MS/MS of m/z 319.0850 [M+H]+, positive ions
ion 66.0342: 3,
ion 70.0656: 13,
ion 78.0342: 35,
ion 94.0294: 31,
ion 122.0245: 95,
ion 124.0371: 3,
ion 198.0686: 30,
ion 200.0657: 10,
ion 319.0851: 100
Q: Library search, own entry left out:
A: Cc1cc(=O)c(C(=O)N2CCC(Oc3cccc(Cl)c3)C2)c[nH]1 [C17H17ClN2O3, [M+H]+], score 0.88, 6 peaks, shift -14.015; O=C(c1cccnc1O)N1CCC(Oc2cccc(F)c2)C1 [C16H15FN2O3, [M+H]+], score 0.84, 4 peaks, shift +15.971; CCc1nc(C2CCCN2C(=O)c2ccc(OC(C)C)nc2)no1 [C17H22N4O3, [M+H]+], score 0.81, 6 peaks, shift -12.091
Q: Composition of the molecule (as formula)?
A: C16H15ClN2O3
Q: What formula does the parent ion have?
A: C16H16ClN2O3+
Q: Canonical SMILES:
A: O=C(c1ccncc1O)N1CCC(Oc2cccc(Cl)c2)C1
Q: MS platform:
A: Bruker timsTOF Pro 2
Q: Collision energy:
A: 20/40/60 eV combined
Q: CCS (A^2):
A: 172.9
